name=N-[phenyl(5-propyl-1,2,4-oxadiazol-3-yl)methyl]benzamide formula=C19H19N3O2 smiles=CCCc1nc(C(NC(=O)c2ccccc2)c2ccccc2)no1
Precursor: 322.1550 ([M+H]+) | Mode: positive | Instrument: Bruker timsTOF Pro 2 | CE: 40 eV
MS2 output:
105.0338 [100] "C7H5O+"
131.0609 [88] "C8H7N2+"
132.0448 [77] "C8H6NO+"
77.0386 [46] "C6H5+"
159.0560 [25] "C9H7N2O+"
102.0465 [18]
104.0498 [16] "C7H6N+"
117.0574 [11] "C8H7N+"
201.1020 [6] "C12H13N2O+"
116.0502 [4] "C8H6N+"
Ion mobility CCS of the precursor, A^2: 179.0
